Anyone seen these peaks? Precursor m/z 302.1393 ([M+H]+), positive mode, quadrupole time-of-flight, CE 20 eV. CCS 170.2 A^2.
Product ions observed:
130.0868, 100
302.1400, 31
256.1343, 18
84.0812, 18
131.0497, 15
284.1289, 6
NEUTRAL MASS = 301.1314
PRECURSOR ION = C17H20NO4+
FRAGMENTS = 256.1343 C16H18NO2+; 130.0868 C6H12NO2+; 84.0812 C5H10N+
NEUTRAL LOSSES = CH2O2 (formic acid (or H2O + CO)) to 256.1343
DIAGNOSTIC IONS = 84.0812 = tetrahydropyridinium (piperidine type)
FORMULA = C17H19NO4
RDBE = 9
GROUPS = carboxylic acid; amide; benzene ring; piperidine; furan
SMILES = O=C(O)C1CCCCN1C(=O)CCc1cc2ccccc2o1
